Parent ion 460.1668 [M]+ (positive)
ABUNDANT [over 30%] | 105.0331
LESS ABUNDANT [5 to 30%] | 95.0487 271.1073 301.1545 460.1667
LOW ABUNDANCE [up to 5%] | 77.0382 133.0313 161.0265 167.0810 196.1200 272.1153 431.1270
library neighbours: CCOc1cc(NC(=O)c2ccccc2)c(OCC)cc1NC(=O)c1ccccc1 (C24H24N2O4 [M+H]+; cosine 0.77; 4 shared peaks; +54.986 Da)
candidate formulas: C23H25F5O4 (+0.1 ppm), C15H27ClF6N4O3 (-0.5 ppm), C23H28N2O6S (+1.2 ppm), C21H33O7PS (-2.4 ppm), C21H25ClF4N4O (+4.4 ppm); 137 CHNOPSFCl formulas within 5 ppm
formula: C23H28N2O6S
diagnostic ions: 105.0331 = benzoyl, 77.0382 = phenyl
smiles: CCOc1cc(NC(=O)c2ccccc2)c(OCC)cc1NC(=O)CC1CCS(=O)(=O)C1
instrument: Orbitrap ID-X
collision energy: merged NCE 20/30/60
